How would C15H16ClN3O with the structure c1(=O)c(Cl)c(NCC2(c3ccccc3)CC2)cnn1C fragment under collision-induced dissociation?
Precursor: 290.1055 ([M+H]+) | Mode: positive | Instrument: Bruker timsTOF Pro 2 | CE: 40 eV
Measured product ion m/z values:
Mass Abund label
77.0395 0.031 C6H5+
91.0551 0.427 C7H7+
103.0551 0.518 C8H7+
115.0549 0.050 C9H7+
116.0627 0.137 C9H8+
116.9978 0.036
129.0704 0.108 C10H9+
130.0062 0.023
131.0864 0.250 C10H11+
160.0280 1.000 C5H7ClN3O+
172.0277 0.059 C6H7ClN3O+
